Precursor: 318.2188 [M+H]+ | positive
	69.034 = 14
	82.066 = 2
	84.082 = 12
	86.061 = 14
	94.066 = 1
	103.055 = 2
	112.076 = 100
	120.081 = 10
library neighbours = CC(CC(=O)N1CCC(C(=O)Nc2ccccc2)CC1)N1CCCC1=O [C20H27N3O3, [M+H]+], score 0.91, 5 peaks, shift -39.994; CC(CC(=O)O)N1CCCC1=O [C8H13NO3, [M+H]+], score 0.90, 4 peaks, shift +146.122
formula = C18H27N3O2
fragments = 120.081 C8H10N+; 112.076 C6H10NO+; 86.061 C4H8NO+; 84.082 C5H10N+; 69.034 C4H5O+
rdbe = 7
smiles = CC(CC(=O)Nc1ccc(CCN(C)C)cc1)N1CCCC1=O
instrument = Bruker timsTOF Pro 2
collision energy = 60 eV
ccs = 171.8
